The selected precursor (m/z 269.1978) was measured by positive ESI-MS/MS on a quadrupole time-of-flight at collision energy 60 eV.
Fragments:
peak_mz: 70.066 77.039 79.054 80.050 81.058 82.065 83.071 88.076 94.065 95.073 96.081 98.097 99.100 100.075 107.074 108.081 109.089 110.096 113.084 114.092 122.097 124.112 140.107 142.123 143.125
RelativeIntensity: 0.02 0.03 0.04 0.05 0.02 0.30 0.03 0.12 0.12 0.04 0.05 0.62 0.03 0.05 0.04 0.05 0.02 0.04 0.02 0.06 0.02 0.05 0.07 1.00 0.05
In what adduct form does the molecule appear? [M+H]+
Identify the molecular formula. C13H24N4O2
Best-matching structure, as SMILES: CCc1nc(CNCC2CCN(CCO)CC2)no1
